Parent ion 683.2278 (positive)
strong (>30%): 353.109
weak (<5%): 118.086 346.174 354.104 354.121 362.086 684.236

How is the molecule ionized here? [2M+Na]+. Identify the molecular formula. C15H17F3N2O3. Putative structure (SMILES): CN1CCOC2CN(C(=O)c3ccccc3OC(F)(F)F)CC21. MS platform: Bruker timsTOF Pro 2. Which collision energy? 20 eV. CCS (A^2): 250.1.
